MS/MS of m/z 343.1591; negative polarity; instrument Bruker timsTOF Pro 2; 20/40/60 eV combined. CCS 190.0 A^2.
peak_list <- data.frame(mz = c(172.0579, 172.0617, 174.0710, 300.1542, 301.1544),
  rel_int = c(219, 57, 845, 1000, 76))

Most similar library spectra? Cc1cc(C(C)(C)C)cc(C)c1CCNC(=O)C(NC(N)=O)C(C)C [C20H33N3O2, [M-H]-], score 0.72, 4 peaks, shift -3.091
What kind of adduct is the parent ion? [M-H]-
Neutral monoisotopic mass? 344.1649
MolecularFormula: C18H21FN4O2
Give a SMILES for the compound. Cn1c(C(=O)NC2CCN(C(N)=O)CC2)ccc1-c1ccc(F)cc1
